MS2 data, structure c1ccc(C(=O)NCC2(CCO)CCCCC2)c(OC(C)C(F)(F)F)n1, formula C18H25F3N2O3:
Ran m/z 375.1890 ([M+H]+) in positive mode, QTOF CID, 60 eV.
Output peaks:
    <218.043, 0.23> C9H7F3NO2+
    <198.037, 0.06>
    <122.024, 1.00> C6H4NO2+
    <96.025, 0.03>
    <94.029, 0.43>
    <81.070, 0.04> C6H9+
    <79.055, 0.02>
CCS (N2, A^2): 179.8
